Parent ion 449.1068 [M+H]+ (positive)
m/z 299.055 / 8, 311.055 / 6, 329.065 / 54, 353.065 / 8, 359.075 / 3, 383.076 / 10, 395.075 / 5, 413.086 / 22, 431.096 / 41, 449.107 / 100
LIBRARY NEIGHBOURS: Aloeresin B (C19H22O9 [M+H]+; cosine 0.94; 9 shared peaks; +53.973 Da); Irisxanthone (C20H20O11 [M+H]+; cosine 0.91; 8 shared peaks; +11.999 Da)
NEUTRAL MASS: 448.1006
FORMULA: C21H20O11
FRAGMENTS: 431.096 C21H19O10+, 413.086 C21H17O9+, 329.065 C17H13O7+
CLASS: Flavonoids / Flavonoid glycosides
SMILES: O=c1cc(-c2ccc(O)c(O)c2)oc2c(C3OC(CO)C(O)C(O)C3O)c(O)cc(O)c12
NAME: Orientin
REPORTED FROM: Passiflora incarnata, Vitex polygama, Trollius chinensis, Retama sphaerocarpa and 89 more
INSTRUMENT: Orbitrap ID-X
COLLISION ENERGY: 20% (normalized)
